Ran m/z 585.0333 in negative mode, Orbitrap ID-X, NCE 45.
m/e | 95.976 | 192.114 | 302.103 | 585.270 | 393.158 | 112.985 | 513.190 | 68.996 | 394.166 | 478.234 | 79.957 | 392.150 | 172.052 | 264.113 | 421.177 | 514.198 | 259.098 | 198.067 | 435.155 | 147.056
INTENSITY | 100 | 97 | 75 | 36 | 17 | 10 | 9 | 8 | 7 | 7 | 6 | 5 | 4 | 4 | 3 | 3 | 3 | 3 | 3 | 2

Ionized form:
[M+Cl]-
Composition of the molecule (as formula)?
C21H23BrN6O5S
